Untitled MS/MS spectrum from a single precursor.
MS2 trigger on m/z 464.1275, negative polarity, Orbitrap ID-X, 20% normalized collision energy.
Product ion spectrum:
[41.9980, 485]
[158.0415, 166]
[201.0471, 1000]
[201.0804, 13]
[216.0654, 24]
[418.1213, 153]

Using [M+HCOO]-, the arithmetic 464.1275 - 44.9982 gives 419.1293 Da for M.
formula_candidates=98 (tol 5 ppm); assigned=C20H19F2N3O5; error=0.0 ppm; rdbe=12
With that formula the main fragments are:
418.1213 C20H18F2N3O5-, loss of formic acid from the adduct (CH2O2)
41.9980 CNO-, loss of C20H20F2N2O6; cyanate
Correct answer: O=C(Nc1ccc(OC(F)F)cc1)NC1CC(=O)N(c2ccc3c(c2)OCCO3)C1 with formula C20H19F2N3O5
